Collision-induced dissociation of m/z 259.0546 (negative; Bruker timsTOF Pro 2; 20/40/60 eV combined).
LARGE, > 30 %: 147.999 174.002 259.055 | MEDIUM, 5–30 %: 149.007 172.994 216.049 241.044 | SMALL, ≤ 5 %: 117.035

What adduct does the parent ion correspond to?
[M-H]-
What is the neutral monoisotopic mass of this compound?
260.0619
PRECURSOR_FORMULA:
C13H11N2O2S-
Fragment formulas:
241.044 C13H9N2OS-; 216.049 C12H10NOS-; 174.002 C9H4NOS-; 172.994 C9H3NOS-
Assignment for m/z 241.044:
C13H9N2OS-
Losses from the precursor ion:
H2O (water) to 241.044; CHNO (isocyanic acid) to 216.049
MolecularFormula:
C13H12N2O2S
Ring/double-bond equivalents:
9
Which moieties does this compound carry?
amide; phenol; benzene ring; thiazole
Suggested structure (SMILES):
NC(=O)c1cc(-c2csc(C3CC3)n2)ccc1O
Record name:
5-(2-cyclopropyl-1,3-thiazol-4-yl)-2-hydroxybenzamide
